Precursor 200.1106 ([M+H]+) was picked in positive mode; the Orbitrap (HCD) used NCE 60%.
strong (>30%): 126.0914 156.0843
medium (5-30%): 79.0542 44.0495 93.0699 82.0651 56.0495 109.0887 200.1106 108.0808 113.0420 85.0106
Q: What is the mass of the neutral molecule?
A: 199.1031
Q: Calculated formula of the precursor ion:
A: C10H18NOS+
Q: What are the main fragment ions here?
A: 156.0843 C8H14NS+, 126.0914 C7H12NO+, 79.0542 C6H7+
Q: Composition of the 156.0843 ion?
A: C8H14NS+
Q: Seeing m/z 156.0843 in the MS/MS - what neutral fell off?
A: C2H4O
Q: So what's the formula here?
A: C10H17NOS
Q: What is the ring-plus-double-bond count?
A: 3
Q: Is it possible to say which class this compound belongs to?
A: Azaspirodecane derivatives
Q: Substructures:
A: tertiary amine; thioether; piperidine
Q: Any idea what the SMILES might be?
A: CC1OC2(CS1)CN1CCC2CC1
Q: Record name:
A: Cevimeline
